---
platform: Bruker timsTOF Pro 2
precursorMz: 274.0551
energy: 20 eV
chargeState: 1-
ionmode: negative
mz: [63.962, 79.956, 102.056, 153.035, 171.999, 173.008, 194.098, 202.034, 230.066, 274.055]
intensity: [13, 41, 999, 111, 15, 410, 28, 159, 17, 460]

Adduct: [M-H]-. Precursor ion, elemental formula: C11H13FNO4S-. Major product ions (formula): 202.034 C8H9FNO2S-, 173.008 C7H6FO2S-, 102.056 C4H8NO2-, 79.956 O3S-. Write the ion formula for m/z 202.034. C8H9FNO2S-. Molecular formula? C11H14FNO4S. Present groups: carboxylic acid, sulfonamide, benzene ring, aryl fluoride. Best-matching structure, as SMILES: N(C)(C(C)C(=O)O)S(=O)(=O)Cc1ccc(F)cc1.
